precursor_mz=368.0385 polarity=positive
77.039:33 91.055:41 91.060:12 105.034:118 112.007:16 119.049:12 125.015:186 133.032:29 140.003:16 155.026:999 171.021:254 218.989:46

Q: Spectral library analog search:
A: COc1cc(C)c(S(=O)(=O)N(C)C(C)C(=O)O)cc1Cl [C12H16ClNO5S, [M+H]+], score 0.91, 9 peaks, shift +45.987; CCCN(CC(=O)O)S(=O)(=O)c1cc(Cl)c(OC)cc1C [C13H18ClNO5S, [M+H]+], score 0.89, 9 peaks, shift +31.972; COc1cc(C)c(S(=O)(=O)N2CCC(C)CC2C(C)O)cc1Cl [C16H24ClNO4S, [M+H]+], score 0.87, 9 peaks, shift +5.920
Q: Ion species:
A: [M+H]+
Q: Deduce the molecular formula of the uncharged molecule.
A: C13H18ClNO5S2
Q: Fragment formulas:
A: 155.026 C8H8ClO+; 125.015 C7H6Cl+; 105.034 C7H5O+
Q: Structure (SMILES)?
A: COc1cc(C)c(S(=O)(=O)NCC2(S(C)(=O)=O)CC2)cc1Cl
Q: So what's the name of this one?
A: 5-chloro-N-[(1-methanesulfonylcyclopropyl)methyl]-4-methoxy-2-methylbenzene-1-sulfonamide
Q: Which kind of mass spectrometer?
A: Bruker timsTOF Pro 2
Q: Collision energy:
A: 40 eV
Q: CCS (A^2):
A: 190.0
